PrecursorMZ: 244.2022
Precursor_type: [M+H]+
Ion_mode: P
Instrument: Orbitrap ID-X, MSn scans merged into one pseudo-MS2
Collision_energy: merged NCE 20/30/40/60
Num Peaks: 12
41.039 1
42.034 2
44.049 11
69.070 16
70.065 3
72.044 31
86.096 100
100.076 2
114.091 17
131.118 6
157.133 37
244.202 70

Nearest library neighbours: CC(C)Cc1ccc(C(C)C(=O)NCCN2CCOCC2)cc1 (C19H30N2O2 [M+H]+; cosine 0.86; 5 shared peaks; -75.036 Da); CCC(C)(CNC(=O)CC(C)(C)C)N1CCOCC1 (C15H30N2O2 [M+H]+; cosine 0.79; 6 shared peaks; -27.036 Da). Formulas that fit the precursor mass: C12H25N3O2 (+1.0 ppm). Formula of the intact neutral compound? C12H25N3O2. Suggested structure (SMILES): CCC(C)C(N)C(=O)NCCN1CCOCC1. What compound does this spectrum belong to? (2S,3S)-2-Amino-3-methyl-N-(2-morpholinoethyl)pentanamide.
